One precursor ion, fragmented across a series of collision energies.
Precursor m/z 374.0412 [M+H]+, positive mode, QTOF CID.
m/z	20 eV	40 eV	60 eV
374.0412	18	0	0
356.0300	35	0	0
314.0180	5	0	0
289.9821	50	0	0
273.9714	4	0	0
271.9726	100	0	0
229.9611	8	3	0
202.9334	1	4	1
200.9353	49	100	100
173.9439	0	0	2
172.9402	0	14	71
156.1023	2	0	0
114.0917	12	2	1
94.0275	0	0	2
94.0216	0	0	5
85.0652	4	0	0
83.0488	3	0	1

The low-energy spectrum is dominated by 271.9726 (C10H8BrFNO2+), the high-energy spectrum by 200.9353 (C7H3BrFO+).
{"formula": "C15H17BrFNO4", "smiles": "O=C(O)CCN(C(=O)c1ccc(Br)c(F)c1)C1CCOCC1", "name": "3-[1-(4-bromo-3-fluorophenyl)-N-(oxan-4-yl)formamido]propanoic acid"}
